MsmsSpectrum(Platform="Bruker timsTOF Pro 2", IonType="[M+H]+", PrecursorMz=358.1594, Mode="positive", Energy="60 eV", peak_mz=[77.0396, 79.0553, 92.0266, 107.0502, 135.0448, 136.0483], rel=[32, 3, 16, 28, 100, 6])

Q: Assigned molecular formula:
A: C19H23N3O2S
Q: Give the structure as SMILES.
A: COc1ccc(C(=O)N(Cc2nccs2)C2CC23CCNCC3)cc1
